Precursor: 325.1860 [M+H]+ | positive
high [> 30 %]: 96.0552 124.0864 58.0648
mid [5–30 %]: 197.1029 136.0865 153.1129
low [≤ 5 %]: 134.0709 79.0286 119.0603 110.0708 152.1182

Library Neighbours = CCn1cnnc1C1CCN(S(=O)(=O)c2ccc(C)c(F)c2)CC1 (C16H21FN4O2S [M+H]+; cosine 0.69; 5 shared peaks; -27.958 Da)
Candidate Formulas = C10H25ClN8O2 (-0.5 ppm), C14H28O8 (+0.9 ppm), C15H24N4O4 (-3.2 ppm); 12 CHNOPSFCl formulas within 5 ppm
Formula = C15H24N4O4
Fragments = 124.0864 C6H10N3+; 96.0552 C4H6N3+; 58.0648 C3H8N+
Smiles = CCOC(=O)n1nc(N)c2c1C(C)(C)N(C(=O)OC(C)(C)C)C2
Instrument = Orbitrap ID-X
Collision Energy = NCE 60%
